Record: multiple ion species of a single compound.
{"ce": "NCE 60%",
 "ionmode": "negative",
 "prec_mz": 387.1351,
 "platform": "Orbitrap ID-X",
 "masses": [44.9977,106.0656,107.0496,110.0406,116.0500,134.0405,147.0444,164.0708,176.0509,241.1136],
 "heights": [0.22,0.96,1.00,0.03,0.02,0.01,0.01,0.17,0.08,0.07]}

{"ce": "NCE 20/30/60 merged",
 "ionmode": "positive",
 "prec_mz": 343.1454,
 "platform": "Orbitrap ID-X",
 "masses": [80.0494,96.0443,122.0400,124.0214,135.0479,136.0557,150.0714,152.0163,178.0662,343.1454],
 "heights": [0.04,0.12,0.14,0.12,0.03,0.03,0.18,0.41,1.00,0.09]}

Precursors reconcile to 342.1369 from 387.1351 as [M+HCOO]-; 342.1381 from 343.1454 as [M+H]+.
What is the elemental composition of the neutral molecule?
C19H19FN2O3
Main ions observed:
from the [M+H]+ precursor, 178.0662 C10H9FNO+; 150.0714 C9H9FN+; 122.0400 C7H5FN+; 96.0443 C5H6NO+; 80.0494 C5H6N+
Output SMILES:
Cc1ccccc1OCC(=O)NC1CC(=O)N(c2ccc(F)cc2)C1
